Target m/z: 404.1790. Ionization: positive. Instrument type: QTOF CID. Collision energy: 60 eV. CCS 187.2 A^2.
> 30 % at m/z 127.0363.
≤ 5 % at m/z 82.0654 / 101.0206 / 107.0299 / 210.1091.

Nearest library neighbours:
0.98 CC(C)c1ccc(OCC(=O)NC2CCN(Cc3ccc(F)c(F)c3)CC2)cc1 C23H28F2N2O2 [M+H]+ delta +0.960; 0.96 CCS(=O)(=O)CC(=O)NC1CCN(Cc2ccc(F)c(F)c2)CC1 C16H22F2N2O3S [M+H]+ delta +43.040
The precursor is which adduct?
[M+H]+
Formulas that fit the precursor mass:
C21H23F2N3O3 (+2.4 ppm), C14H28F3N5OS2 (+7.4 ppm), C17H26FN3O7 (-9.3 ppm); 109 CHNOPSFCl formulas within 10 ppm
Which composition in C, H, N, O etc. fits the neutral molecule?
C21H23F2N3O3
What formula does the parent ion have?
C21H24F2N3O3+
Q: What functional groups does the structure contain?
amide; tertiary amine; benzene ring; piperidine; aryl fluoride
Give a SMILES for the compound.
C1CN(Cc2ccc(F)c(F)c2)CCC1NC(=O)COc1ccc(C(N)=O)cc1
